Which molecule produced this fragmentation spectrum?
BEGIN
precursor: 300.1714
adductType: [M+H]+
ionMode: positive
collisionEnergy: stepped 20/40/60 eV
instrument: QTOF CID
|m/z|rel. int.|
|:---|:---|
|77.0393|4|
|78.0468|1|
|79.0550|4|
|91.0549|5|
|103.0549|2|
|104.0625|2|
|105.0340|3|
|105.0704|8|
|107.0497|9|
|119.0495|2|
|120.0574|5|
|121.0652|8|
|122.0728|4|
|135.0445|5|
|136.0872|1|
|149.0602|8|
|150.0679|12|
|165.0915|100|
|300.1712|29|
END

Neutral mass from [M+H]+: 300.1714 - 1.0073 = 299.1641 Da.
Elemental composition C17H21N3O2 (+2.5 ppm, RDBE 9), picked from 22 formulas within 10 ppm.
Formulas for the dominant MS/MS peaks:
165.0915 C10H13O2+, loss of C7H9N3
149.0602 C9H9O2+, loss of C8H13N3
135.0445 C8H7O2+, loss of C9H15N3
121.0652 C8H9O+, loss of C9H13N3O; methoxybenzyl
107.0497 C7H7O+, loss of C10H15N3O; hydroxybenzyl
105.0704 C8H9+, loss of C9H13N3O2
91.0549 C7H7+, loss of C10H15N3O2; benzyl/tropylium
Cleavage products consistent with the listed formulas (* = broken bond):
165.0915 *Cc1ccc(OC)c(OC)c1C
149.0602 *c1ccc(OC)c(OC)c1C
Formula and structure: C17H21N3O2; COc1ccc(CNc2ncnc3c2CCC3)c(C)c1OC
